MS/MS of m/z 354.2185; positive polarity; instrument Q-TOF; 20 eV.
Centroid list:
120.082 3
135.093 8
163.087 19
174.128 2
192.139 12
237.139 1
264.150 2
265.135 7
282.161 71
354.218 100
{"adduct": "[M+H]+", "formula": "C21H27N3O2", "smiles": "CC1(C)COC(c2ccccc2)CN1C(=O)Cc1n[nH]c2c1CCCC2"}
